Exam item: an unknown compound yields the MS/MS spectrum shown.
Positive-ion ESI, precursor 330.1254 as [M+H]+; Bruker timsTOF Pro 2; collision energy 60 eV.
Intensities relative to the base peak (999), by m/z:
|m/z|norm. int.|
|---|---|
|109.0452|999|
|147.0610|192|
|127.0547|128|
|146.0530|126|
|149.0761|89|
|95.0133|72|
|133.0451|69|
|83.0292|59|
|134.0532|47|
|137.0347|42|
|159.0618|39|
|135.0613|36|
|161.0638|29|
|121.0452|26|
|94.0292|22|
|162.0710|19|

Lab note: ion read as [M+H]+, so M = 330.1254 - 1.0073 = 329.1181 Da.
Even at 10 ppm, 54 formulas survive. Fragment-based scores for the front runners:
C10H16FN9OS -0.4 ppm, 100%
C17H16FN3O3 +1.7 ppm, 100%
C14H17F2N3O4 -1.8 ppm, 100%
C10H13F2N9O2 +6.4 ppm, 100%
No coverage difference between C17H16FN3O3 and C14H17F2N3O4 was observed; formula = C17H16FN3O3 (+1.7 ppm, RDBE 11).
Given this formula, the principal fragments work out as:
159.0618 C11H8F+, loss of C6H9N3O3
149.0761 C10H10F+, loss of C7H7N3O3
147.0610 C10H8F+, loss of C7H9N3O3
146.0530 C10H7F+, loss of C7H10N3O3
137.0347 C6H5N2O2+, loss of C11H12FNO
134.0532 C9H7F+, loss of C8H10N3O3
133.0451 C9H6F+, loss of C8H11N3O3
127.0547 C10H7+, loss of C7H10FN3O3
109.0452 C7H6F+, loss of C10H11N3O3; fluorobenzyl
Which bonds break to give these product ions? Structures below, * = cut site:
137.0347 *c1nnc(-c2ccco2)o1
109.0452 *C(*)c1ccc(F)cc1
With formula C17H16FN3O3, the structure that explains the spectrum is OC1CC(c2ccc(F)cc2)N(Cc2nnc(-c3ccco3)o2)C1.
